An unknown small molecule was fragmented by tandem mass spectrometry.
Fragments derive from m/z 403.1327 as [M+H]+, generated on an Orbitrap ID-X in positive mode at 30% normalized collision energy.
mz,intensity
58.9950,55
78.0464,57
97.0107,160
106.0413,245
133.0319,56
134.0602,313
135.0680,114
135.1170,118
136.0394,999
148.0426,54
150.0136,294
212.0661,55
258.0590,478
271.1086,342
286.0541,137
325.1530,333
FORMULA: C20H22N2O5S
SMILES: CCOC(=O)C1CSC(Cc2ccc(OCc3ccc([N+](=O)[O-])cc3)cc2)N1
